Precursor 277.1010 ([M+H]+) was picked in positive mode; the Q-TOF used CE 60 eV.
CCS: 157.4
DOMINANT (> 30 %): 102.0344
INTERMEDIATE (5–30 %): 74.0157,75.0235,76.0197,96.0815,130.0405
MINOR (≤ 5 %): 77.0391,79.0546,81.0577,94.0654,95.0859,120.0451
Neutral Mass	276.0932
Precursor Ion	C14H17N2O2S+
Fragments	102.0344 C7H4N+; 96.0815 C6H10N+; 75.0235 C6H3+; 74.0157 C6H2+
Formula	C14H16N2O2S
Rdbe	8
Groups	nitrile; sulfonamide; benzene ring
Smiles	CC1=C(C)CN(S(=O)(=O)c2ccccc2C#N)CC1
